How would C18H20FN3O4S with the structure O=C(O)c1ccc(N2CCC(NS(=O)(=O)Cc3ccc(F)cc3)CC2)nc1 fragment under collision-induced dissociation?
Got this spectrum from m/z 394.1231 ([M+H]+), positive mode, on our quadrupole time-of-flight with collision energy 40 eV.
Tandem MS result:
# M/Z	RelativeIntensity
83.0296	3
109.0455	100
151.0508	17
165.0657	3
177.0657	4
205.0974	7
Ion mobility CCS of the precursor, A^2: 188.8
